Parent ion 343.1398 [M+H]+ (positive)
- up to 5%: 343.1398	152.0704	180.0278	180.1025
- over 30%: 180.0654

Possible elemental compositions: C17H18N4O4 (-0.8 ppm), C11H27N4O2PS2 (+3.6 ppm), C11H24Cl2N6O2 (-3.7 ppm), C10H15F5N8 (-4.3 ppm); 33 CHNOPSFCl formulas within 5 ppm. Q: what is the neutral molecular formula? C17H18N4O4. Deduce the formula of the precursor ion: C17H19N4O4+. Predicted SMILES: Cc1cc(=O)c(OCC(=O)Nc2ccc3nc(CO)[nH]c3c2)cn1C. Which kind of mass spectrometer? Orbitrap ID-X. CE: 15% (normalized).
